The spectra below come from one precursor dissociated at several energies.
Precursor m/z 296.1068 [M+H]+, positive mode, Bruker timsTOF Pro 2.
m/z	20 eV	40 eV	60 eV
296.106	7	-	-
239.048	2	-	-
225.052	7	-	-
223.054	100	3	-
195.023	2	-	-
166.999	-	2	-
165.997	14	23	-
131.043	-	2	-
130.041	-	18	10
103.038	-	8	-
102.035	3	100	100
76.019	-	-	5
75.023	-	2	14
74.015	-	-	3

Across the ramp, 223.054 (C10H11N2O2S+) is the base peak at the low end and 102.035 (C7H4N+) at the high end.
Question: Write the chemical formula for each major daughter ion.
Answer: 223.054 C10H11N2O2S+; 165.997 C7H4NO2S+; 102.035 C7H4N+; 75.023 C6H3+
Question: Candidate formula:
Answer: C13H17N3O3S
Question: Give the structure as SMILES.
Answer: CCNC(=O)CN(CC)S(=O)(=O)c1cccc(C#N)c1
